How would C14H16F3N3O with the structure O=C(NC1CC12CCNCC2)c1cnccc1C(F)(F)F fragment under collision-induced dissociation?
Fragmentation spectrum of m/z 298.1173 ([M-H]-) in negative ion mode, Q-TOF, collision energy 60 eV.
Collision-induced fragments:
#Mass	int
146.0224	100
119.0112	20
68.9961	18
126.0155	17
99.0058	10
106.0098	8
86.0053	6
76.0196	2
